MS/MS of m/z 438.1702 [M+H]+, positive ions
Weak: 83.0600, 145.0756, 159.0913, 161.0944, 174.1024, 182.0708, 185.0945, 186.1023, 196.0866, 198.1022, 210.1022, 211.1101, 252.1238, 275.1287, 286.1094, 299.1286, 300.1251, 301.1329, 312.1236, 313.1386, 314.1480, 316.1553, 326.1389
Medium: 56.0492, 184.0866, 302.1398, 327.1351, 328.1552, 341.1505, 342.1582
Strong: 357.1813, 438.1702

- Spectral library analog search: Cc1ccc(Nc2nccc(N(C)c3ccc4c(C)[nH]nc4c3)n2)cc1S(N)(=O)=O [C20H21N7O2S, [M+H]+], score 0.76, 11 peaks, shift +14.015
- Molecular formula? C21H23N7O2S
- Top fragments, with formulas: 357.1813 C21H21N6+; 342.1582 C20H18N6+; 341.1505 C20H17N6+; 184.0866 C11H10N3+; 174.1024 C10H12N3+; 159.0913 C10H11N2+
- Which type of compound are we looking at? Organonitrogen compounds / Amines
- Key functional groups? aniline nitrogen; sulfonamide; benzene ring; pyrazole; pyrimidine
- Output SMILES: c1(S(N)(=O)=O)cc(Nc2nccc(N(C)c3ccc4c(C)n(C)nc4c3)n2)ccc1C
- Name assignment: Pazopanib
- Instrument: Orbitrap ID-X
- CE: NCE 20/45/60 merged
